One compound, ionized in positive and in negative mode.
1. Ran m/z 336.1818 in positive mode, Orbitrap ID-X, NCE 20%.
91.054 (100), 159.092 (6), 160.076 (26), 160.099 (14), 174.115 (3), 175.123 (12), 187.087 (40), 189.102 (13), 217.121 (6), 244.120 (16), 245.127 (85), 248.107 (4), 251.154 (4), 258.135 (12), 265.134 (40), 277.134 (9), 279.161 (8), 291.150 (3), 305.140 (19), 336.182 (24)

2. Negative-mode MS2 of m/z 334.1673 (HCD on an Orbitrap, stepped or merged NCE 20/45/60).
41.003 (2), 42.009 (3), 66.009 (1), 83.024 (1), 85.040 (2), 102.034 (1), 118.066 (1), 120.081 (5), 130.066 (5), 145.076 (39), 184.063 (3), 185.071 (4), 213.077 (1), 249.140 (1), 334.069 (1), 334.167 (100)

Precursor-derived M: 335.1745 from 336.1818 as [M+H]+, 335.1746 from 334.1673 as [M-H]-.
Formula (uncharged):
C19H21N5O
Determine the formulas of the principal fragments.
from the [M+H]+ precursor, 305.140 C18H17N4O+; 258.135 C13H16N5O+; 245.127 C12H15N5O+; 244.120 C12H14N5O+; 91.054 C7H7+
Deduced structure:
Cc1ccc(Nc2n[nH]nc2C(=O)N(C)Cc2ccccc2)cc1C
